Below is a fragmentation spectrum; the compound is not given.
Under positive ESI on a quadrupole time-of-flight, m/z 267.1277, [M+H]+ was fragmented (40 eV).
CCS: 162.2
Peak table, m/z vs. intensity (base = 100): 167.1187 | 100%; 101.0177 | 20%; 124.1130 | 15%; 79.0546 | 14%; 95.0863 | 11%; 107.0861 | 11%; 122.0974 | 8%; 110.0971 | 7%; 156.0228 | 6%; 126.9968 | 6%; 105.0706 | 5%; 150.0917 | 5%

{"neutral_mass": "266.1201", "precursor_ion": "C12H19N4OS+", "fragments": "167.1187 C9H15N2O+; 124.1130 C8H14N+; 101.0177 C3H5N2S+; 95.0863 C7H11+; 79.0546 C6H7+", "formula": "C12H18N4OS", "rdbe": "6", "groups": "amide, secondary amine, pyrrolidine", "smiles": "Cc1nnc(C(=O)NCC23CCCC2NCC3)s1"}
